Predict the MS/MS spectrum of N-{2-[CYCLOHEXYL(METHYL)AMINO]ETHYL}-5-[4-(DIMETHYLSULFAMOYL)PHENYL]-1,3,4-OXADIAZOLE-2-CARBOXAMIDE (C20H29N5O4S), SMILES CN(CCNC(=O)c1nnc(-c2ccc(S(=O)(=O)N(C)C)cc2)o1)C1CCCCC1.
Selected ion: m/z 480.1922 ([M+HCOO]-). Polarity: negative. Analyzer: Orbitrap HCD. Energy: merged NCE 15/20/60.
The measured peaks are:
- > 30 %: 252.0448 [C10H10N3O3S-]; 434.1889
- 5–30 %: 41.9980 [CNO-]; 44.9977
- ≤ 5 %: 144.0319
